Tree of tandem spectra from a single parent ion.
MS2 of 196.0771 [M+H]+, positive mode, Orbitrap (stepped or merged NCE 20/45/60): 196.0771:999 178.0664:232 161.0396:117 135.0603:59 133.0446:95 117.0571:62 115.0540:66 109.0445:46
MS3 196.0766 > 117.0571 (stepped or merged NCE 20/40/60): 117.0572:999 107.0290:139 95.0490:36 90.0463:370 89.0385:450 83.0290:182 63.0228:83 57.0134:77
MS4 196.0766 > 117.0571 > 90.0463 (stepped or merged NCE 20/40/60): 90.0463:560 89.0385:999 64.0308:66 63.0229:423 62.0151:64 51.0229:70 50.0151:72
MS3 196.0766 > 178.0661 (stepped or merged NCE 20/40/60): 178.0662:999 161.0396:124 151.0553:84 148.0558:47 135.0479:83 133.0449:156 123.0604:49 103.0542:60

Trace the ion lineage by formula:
C10H11FNO2+ -(C2H4FO2)-> C8H7N+ -(CHN)-> C7H6+
C10H11FNO2+ -(H2O)-> C10H9FNO+
FORMULA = C10H10FNO2
SMILES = O=C(O)c1cc(F)cc2c1CNCC2
